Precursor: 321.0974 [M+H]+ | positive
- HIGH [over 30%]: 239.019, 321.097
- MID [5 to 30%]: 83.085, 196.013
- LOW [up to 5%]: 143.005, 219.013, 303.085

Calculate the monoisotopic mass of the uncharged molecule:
320.0903
MolecularFormula:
C14H16ClF3N2O
What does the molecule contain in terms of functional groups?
urea, benzene ring, trifluoromethyl, aryl chloride
Please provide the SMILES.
C1CCC(NC(=O)Nc2ccc(Cl)c(C(F)(F)F)c2)CC1
Instrument:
Orbitrap ID-X
CE:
20% (normalized)
